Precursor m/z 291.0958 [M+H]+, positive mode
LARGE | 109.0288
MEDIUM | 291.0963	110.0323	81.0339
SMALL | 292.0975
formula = C12H13F3N2O3
fragments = 109.0288 C6H5O2+, 81.0339 C5H5O+
rdbe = 6
smiles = Cc1cc(C(=O)N2CC(C(N)=O)C(C(F)(F)F)C2)co1
instrument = Bruker timsTOF Pro 2
collision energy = stepped 20/40/60 eV
ccs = 156.6
